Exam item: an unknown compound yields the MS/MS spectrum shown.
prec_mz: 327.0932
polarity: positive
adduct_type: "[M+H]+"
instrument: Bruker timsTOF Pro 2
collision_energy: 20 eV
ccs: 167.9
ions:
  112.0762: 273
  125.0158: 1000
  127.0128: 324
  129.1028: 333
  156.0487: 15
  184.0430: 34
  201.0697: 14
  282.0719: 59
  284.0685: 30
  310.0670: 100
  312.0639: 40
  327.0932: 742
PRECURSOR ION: C15H20ClN2O2S+
NEUTRAL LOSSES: H3N (ammonia) to 310.0670, CH3NO (formamide (or NH3 + CO)) to 282.0719
DIAGNOSTIC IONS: 125.0158 = chlorobenzyl
FORMULA: C15H19ClN2O2S
GROUPS: amide; thioether; benzene ring; piperidine; aryl chloride
NAME: 1-(2-{[(4-chlorophenyl)methyl]sulfanyl}acetyl)piperidine-4-carboxamide
SMILES: c1cc(Cl)ccc1CSCC(=O)N1CCC(C(N)=O)CC1
